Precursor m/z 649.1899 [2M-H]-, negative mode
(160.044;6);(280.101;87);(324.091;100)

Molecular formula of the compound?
C15H19NO5S
Formula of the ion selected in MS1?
C30H37N2O10S2-
Main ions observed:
324.091 C15H18NO5S-; 280.101 C14H18NO3S-; 160.044 C6H10NO2S-
Resolved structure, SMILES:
N1(S(=O)(=O)c2cc(COC)cc(C(=O)O)c2)CC=C(C)CC1
Instrument:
Bruker timsTOF Pro 2
Which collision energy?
40 eV
CCS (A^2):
242.1
